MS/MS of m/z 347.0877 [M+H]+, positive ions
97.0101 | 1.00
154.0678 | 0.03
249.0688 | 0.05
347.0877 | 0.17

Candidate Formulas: C11H11N10O2P (0.0 ppm), C22H12F2O2 (-0.3 ppm), C17H18N2O2S2 (-1.6 ppm), C12H18F4N2OS2 (+2.2 ppm); 56 CHNOPSFCl formulas within 5 ppm
Formula: C17H18N2O2S2
Fragments: 249.0688 C12H13N2O2S+; 154.0678 C8H12NS+; 97.0101 C5H5S+
Groups: sulfonamide; benzene ring; pyridine; thiophene
Smiles: c1cc(CN(CCC)S(=O)(=O)c2cccc3cccnc23)cs1
Instrument: Orbitrap ID-X
Collision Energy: NCE 20%
